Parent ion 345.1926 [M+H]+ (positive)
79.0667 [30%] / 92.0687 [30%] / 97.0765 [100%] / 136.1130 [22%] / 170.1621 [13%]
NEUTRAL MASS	344.1848
FORMULA	C18H24N4O3
FRAGMENTS	136.1130 C9H14N+, 97.0765 C5H9N2+
GROUPS	amide, tertiary amine, benzene ring, piperazine
SMILES	Cc1noc(C2CN(C(=O)COc3c(C)cccc3C)CCN2C)n1
INSTRUMENT	Bruker timsTOF Pro 2
COLLISION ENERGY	40 eV
CCS	263.2
